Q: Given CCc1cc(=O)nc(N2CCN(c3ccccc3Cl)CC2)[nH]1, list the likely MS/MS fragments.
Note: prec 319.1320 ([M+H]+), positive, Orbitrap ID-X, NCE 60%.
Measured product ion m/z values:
- ++, 5-30%: 44.0493 70.0648 86.0709 98.0597 118.0648 123.0550 151.0737 192.1130
- +++, >30%: 119.0726 154.0414 166.0973
